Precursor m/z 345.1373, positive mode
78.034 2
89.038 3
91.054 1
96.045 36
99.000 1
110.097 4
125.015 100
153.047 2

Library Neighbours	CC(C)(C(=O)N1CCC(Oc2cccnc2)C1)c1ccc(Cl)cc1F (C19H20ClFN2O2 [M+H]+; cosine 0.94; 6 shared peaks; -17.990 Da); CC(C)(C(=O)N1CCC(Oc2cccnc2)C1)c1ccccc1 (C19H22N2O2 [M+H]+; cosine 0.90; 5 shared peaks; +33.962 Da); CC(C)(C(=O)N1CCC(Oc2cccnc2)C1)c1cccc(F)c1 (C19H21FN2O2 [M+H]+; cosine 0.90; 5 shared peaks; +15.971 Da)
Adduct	[M+H]+
Neutral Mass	344.1292
Candidate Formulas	C19H21ClN2O2 (+2.5 ppm), C17H17F5N2 (-3.4 ppm), C20H16N4O2 (+7.8 ppm); 72 CHNOPSFCl formulas within 10 ppm
Formula	C19H21ClN2O2
Precursor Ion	C19H22ClN2O2+
Fragments	125.015 C7H6Cl+, 110.097 C7H12N+, 96.045 C5H6NO+
Smiles	C1(Oc2cccnc2)CCN(C(=O)C(C)(C)c2ccccc2Cl)C1
Instrument	Bruker timsTOF Pro 2
Collision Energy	60 eV
Ccs	180.7
